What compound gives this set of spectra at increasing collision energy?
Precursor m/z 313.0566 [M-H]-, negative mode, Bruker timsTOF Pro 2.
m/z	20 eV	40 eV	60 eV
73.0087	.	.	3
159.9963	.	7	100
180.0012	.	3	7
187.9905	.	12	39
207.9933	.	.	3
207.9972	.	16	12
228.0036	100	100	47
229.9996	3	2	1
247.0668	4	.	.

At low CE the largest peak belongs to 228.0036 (C10H5ClF2NO-); by high CE, 159.9963 (C9H3ClN-) is largest.
1. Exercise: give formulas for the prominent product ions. 228.0036 C10H5ClF2NO-; 207.9972 C10H4ClFNO-; 187.9905 C10H3ClNO-; 159.9963 C9H3ClN-
2. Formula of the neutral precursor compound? C14H13ClF2N2O2
3. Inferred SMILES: CCNC(=O)COc1cc(C(F)F)nc2ccc(Cl)cc12
